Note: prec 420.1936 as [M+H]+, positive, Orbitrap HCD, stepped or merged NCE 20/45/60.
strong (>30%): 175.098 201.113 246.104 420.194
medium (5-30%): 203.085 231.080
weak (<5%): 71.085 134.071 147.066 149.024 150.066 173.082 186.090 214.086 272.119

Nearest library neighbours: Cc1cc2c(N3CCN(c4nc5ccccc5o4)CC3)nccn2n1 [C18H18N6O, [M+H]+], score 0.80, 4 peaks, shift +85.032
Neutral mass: 419.1870
Which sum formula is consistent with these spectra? C22H22FN7O
Peak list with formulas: 246.104 C13H13FN3O+; 201.113 C11H13N4+; 175.098 C9H11N4+
What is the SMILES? COc1ccc(-c2ncnc(N3CCN(c4nccn5nc(C)cc45)CC3)c2F)cc1
